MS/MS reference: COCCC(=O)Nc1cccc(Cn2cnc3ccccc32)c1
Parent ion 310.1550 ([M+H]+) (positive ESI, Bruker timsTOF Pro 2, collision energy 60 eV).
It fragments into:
| m/z | rel. int. |
|---|---|
| 132.0815 | 15 |
| 120.0816 | 18 |
| 117.0581 | 20 |
| 115.0549 | 19 |
| 106.0658 | 64 |
| 91.0551 | 100 |
| 79.0552 | 33 |
| 77.0401 | 29 |
Collision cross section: 177.2
